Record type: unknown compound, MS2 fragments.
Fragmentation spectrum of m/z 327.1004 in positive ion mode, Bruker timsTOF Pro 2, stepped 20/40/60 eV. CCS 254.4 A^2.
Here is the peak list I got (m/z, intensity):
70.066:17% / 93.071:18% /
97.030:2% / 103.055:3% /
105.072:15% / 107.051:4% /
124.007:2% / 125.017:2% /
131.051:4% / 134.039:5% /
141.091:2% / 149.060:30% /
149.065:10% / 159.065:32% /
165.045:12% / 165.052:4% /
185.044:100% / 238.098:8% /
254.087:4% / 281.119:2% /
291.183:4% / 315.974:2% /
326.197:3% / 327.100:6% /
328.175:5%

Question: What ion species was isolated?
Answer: [M+Na]+
Question: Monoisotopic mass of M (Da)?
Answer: 304.1106
Question: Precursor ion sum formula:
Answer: C13H16N6NaOS+
Question: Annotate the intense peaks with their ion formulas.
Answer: 185.044 C7H6N4NaO+; 165.045 C6H10N2NaS+
Question: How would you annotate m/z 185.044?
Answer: C7H6N4NaO+
Question: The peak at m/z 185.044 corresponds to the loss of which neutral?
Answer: C6H10N2S
Question: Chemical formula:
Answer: C13H16N6OS
Question: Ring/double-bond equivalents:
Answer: 9
Question: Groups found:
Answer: nitrile, urea, pyrazole, thiazole
Question: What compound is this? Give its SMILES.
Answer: C(C#N)Cn1ccc(NC(=O)Nc2nc(CCC)cs2)n1
